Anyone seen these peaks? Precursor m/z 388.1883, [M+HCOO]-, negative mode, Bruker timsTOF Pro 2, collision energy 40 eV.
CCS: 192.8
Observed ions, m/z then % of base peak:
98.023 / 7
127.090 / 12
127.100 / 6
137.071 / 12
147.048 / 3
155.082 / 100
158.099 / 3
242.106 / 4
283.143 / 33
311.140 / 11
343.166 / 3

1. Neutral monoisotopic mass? 343.1896
2. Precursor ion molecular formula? C20H26N3O5-
3. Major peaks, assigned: 283.143 C17H19N2O2-, 155.082 C7H11N2O2-, 127.090 C6H11N2O-
4. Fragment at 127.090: C6H11N2O-
5. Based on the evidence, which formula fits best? C19H25N3O3
6. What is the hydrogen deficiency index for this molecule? 9
7. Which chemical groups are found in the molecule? imide; urea; benzene ring
8. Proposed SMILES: O=C(NCCCN1C(=O)CCC1=O)NC1CCCCc2ccccc21
9. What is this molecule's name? 3-[3-(2,5-dioxopyrrolidin-1-yl)propyl]-1-{6,7,8,9-tetrahydro-5H-benzo[7]annulen-5-yl}urea
